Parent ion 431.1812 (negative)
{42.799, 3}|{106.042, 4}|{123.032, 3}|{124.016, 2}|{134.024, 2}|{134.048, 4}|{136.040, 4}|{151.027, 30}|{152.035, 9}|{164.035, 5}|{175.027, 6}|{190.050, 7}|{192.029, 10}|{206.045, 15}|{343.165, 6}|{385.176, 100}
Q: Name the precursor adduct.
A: [M+HCOO]-
Q: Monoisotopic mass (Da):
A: 386.1842
Q: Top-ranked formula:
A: C21H26N2O5
Q: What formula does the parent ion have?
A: C22H27N2O7-
Q: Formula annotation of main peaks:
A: 385.176 C21H25N2O5-, 206.045 C10H8NO4-, 192.029 C9H6NO4-, 152.035 C7H6NO3-, 151.027 C7H5NO3-
Q: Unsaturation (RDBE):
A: 10
Q: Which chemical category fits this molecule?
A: Benzoxazines / Benzoxazinones
Q: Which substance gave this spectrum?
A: Olodaterol
Q: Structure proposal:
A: COc1ccc(CC(C)(C)NCC(O)c2cc(O)cc3c2OCC(=O)N3)cc1
Q: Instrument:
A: Orbitrap ID-X
Q: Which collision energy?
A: stepped or merged NCE 15/20/60
